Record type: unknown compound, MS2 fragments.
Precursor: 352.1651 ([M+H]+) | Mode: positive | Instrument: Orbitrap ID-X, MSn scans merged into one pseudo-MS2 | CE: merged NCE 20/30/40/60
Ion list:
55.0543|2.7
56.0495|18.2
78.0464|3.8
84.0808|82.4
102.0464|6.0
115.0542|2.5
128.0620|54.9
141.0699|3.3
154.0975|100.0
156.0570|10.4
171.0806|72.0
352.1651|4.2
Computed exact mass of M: 351.1583. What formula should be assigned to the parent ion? C20H22N3O3+. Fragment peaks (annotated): 171.0806 C12H11O+; 156.0570 C11H8O+; 154.0975 C7H12N3O+; 141.0699 C11H9+; 128.0620 C10H8+; 84.0808 C5H10N+; 56.0495 C3H6N+. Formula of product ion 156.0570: C11H8O+. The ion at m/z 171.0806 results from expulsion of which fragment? C8H11N3O2. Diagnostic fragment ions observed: 84.0808 = tetrahydropyridinium (piperidine type). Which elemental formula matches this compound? C20H21N3O3. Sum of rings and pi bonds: 12. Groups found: amide, methoxy, benzene ring, piperidine. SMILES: COc1ccc2cccc(CC(=O)N3CCCCC3c3ncon3)c2c1.
